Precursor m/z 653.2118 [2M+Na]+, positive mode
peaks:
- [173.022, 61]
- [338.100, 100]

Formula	C17H17NO5
Fragments	338.100 C17H17NNaO5+, 173.022 C8H6NaO3+
Smiles	COC(=O)c1ccc(CNC(=O)c2cccc(OC)c2O)cc1
Instrument	Bruker timsTOF Pro 2
Collision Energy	40 eV
Ccs	236.3
